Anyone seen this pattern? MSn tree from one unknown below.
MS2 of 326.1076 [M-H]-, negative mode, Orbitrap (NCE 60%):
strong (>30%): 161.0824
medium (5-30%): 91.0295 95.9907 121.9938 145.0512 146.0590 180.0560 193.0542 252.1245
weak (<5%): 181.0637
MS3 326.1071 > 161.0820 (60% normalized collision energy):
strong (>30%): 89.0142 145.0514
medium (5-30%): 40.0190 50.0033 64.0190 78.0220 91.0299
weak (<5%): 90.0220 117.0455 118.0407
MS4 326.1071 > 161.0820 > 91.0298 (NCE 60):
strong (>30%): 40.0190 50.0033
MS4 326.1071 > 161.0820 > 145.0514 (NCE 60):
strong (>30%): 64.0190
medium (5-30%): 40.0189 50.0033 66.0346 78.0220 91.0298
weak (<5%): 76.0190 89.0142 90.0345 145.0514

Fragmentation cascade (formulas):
C16H16N5OS- -(C8H7NOS)-> C8H9N4- -(CH4)-> C7H5N4-
formula	C16H17N5OS
smiles	CC(C)c1nnc2ccc(SCC(=O)Nc3ccccc3)nn12
